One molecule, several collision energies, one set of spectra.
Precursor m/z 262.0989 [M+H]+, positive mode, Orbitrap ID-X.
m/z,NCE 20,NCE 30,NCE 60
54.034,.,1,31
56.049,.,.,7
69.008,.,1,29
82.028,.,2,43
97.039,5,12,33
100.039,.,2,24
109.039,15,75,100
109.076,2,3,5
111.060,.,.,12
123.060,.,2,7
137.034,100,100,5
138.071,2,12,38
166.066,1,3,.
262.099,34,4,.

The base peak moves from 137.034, C6H5N2O2+, at the lowest energy to 109.039, C5H5N2O+, at the highest.
What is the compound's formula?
C13H12FN3O2
What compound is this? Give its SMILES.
Cc1cc(NC(=O)Cn2cccnc2=O)ccc1F
